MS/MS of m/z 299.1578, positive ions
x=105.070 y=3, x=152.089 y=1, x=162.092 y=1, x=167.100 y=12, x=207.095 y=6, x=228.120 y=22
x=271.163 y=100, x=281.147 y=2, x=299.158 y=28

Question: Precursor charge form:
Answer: [M+H]+
Question: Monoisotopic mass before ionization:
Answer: 298.1493
Question: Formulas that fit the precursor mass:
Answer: C17H24ClFO (+1.9 ppm), C15H20F2N2O2 (+4.2 ppm), C9H23ClN6O3 (-5.0 ppm); 27 CHNOPSFCl formulas within 10 ppm
Question: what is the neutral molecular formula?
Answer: C15H20F2N2O2
Question: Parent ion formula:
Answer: C15H21F2N2O2+
Question: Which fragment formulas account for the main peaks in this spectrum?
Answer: 271.163 C14H21F2N2O+; 228.120 C12H16F2NO+; 207.095 C8H13F2N2O2+; 167.100 C6H13F2N2O+
Question: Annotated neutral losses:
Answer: CO (carbon monoxide) to 271.163
Question: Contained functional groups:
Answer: lactam, tertiary amine, benzene ring, piperazine
Question: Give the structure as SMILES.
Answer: c1(C2C(=O)NCCN2CCOCC(F)F)ccccc1C
Question: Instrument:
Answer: Bruker timsTOF Pro 2
Question: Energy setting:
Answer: 20 eV
Question: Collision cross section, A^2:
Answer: 163.2
